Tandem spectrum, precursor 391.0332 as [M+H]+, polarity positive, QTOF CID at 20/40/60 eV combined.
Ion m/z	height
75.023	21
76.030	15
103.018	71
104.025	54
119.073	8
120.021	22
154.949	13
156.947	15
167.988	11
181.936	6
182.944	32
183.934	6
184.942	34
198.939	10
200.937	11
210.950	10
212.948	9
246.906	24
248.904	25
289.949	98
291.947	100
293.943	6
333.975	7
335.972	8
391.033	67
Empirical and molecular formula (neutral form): C14H19BrN2O4S
What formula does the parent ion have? C14H20BrN2O4S+
Which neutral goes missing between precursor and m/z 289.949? C5H11NO
SMILES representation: CC1CN(C(=O)c2ccc(Br)c(S(=O)(=O)N(C)C)c2)CCO1
